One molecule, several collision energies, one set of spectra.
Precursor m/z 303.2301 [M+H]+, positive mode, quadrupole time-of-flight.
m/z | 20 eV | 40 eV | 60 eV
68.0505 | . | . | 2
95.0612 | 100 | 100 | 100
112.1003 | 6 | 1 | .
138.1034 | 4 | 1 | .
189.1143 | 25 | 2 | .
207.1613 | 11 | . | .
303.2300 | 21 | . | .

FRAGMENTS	207.1613 C11H19N4+, 189.1143 C10H13N4+, 95.0612 C5H7N2+
FORMULA	C16H26N6
SMILES	CC1CN(Cc2ccnn2C)CC(C)N1Cc1ccnn1C
NAME	(2R,6S)-2,6-dimethyl-1,4-bis[(1-methyl-1H-pyrazol-5-yl)methyl]piperazine
